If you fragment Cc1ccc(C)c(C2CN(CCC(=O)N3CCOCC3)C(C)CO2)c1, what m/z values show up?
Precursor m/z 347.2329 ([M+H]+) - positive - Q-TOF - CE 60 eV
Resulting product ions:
91.055 45 (C7H7+)
119.086 45 (C9H11+)
131.073 31 (C9H9N+)
131.087 100 (C10H11+)
133.102 41 (C10H13+)
144.082 55 (C10H10N+)
145.090 40 (C10H11N+)
146.097 28 (C10H12N+)
